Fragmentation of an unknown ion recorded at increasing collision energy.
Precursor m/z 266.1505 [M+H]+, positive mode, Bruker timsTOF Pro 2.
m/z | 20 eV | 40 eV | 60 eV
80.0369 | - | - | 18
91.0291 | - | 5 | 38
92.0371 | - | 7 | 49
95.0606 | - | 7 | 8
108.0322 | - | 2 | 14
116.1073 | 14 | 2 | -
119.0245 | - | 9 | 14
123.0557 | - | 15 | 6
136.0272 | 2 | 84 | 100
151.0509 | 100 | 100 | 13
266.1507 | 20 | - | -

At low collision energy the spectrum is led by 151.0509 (C7H7N2O2+); at high energy, 136.0272 (C6H4N2O2+) takes over.
{"fragments": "151.0509 C7H7N2O2+, 136.0272 C6H4N2O2+, 123.0557 C6H7N2O+, 119.0245 C6H3N2O+, 116.1073 C6H14NO+, 108.0322 C5H4N2O+, 92.0371 C5H4N2+, 91.0291 C5H3N2+", "formula": "C13H19N3O3", "smiles": "C1C(CC)OCCN1C(=O)Nc1cccnc1OC"}
